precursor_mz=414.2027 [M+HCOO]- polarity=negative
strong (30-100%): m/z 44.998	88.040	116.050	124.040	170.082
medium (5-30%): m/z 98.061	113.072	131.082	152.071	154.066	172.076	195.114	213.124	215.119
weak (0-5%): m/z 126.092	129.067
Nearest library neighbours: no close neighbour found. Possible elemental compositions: C18H31ClF3NO (-0.4 ppm), C15H28N7O2P (+0.8 ppm), C21H27N3O3 (-2.0 ppm); 22 CHNOPSFCl formulas within 5 ppm. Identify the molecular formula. C21H27N3O3. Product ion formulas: 195.114 C10H15N2O2-; 170.082 C8H12NO3-; 131.082 C5H11N2O2-; 124.040 C6H6NO2-; 116.050 C8H6N-; 113.072 C5H9N2O-; 98.061 C5H8NO-; 88.040 C3H6NO2-. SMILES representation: CC(NC(=O)C1CCC1)C(=O)N1CCOCC1Cc1c[nH]c2ccccc12. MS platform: Orbitrap ID-X. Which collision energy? NCE 60.
